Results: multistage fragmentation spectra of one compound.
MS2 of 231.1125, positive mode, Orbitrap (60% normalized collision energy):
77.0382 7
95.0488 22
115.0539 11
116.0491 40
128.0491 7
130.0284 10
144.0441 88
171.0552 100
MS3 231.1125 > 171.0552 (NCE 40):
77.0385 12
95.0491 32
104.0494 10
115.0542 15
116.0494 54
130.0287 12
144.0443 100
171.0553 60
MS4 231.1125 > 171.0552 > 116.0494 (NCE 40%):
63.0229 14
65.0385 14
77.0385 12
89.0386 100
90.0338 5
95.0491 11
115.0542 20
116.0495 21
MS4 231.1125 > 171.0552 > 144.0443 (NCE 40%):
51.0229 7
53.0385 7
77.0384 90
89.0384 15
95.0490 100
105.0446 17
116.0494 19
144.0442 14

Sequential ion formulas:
C13H15N2O2+ -(C3H8O)-> C10H7N2O+ -(C2HNO)-> C8H6N+
C13H15N2O2+ -(C3H8O)-> C10H7N2O+ -(CHN)-> C9H6NO+
1. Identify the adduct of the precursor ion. [M+H]+
2. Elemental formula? C13H14N2O2
3. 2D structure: CC(C)n1ncc(C(=O)O)c1-c1ccccc1
